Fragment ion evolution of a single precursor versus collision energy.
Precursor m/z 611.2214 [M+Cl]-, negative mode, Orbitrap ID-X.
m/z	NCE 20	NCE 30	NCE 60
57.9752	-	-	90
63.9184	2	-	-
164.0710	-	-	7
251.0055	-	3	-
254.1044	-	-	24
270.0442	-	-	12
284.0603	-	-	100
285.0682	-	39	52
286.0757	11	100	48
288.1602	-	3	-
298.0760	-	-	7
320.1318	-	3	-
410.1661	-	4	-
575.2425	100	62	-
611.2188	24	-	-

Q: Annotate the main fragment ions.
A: 575.2425 C30H35N6O4S-; 254.1044 C13H12N5O-
Q: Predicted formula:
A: C30H36N6O4S
Q: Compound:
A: IL-15-IN-1
Q: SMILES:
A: CCOC(=O)c1cccc(NC(=O)CCCCCCCSc2nnc(Cc3nn(C)c(=O)c4ccccc34)n2C)c1
